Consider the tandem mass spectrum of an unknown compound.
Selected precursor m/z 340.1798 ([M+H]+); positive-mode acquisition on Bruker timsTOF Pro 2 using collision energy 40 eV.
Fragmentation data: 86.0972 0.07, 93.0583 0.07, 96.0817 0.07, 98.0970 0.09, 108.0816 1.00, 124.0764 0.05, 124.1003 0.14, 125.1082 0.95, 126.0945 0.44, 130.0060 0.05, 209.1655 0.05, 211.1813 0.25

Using [M+H]+, the arithmetic 340.1798 - 1.0073 gives 339.1725 Da for M.
formula_candidates=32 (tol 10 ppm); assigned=C17H26ClN3O2; error=+3.4 ppm; rdbe=6
Product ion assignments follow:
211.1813 C12H23N2O+, loss of C5H4ClNO
125.1082 C7H13N2+, loss of C10H14ClNO2
124.1003 C7H12N2+, loss of C10H15ClNO2
108.0816 C7H10N+, loss of C10H17ClN2O2
98.0970 C6H12N+, loss of C11H15ClN2O2
96.0817 C6H10N+, loss of C11H17ClN2O2
93.0583 C6H7N+, loss of C11H20ClN2O2
Observed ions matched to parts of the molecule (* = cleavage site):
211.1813 *CC(C)(CC)NC(=O)C1CCN(C)CC1
98.0970 *C1CCN(C)CC1
96.0817 *C1CCN(C)CC1
Pretty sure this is CCC(C)(COc1ncccc1Cl)NC(=O)C1CCN(C)CC1 - formula checks out as C17H26ClN3O2.
